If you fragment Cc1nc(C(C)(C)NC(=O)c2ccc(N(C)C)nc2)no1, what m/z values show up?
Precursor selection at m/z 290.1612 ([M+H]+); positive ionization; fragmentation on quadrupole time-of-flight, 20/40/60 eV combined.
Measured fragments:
- 94.066 (13)
- 121.076 (17)
- 135.056 (7)
- 149.072 (100)
- 166.098 (10)
- 191.105 (7)
- 206.129 (38)
- 290.162 (82)
Ion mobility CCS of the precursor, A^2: 176.9
